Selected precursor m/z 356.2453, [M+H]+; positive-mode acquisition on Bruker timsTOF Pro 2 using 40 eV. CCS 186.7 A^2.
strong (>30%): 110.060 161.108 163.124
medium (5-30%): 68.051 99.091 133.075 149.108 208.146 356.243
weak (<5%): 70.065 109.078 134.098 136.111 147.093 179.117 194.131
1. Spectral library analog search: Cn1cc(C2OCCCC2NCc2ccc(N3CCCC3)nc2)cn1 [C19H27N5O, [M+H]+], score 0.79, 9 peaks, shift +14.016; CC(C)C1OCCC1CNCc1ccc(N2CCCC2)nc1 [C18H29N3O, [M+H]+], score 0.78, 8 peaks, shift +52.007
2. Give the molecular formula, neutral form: C20H29N5O
3. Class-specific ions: 70.065 = pyrrolinium (proline/pyrrolidine immonium)
4. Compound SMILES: c1(N2CCCC2)ccc(CNC2CCCOC2c2cnn(CC)c2)cn1
